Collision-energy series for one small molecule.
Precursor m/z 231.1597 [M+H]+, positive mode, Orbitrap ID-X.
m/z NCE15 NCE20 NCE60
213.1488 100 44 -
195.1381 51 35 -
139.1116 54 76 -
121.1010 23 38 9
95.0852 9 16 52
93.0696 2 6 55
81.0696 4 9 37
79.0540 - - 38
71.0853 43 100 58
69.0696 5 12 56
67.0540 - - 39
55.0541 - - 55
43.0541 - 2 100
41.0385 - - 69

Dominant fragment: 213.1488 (C12H21O3+) at low energy, 43.0541 (C3H7+) at high energy.
FRAGMENTS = 213.1488 C12H21O3+; 195.1381 C12H19O2+; 139.1116 C9H15O+; 121.1010 C9H13+; 95.0852 C7H11+; 93.0696 C7H9+; 81.0696 C6H9+; 79.0540 C6H7+
FORMULA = C12H22O4
SMILES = CCC(O)C(C)C1CCC(C(C)C(=O)O)O1
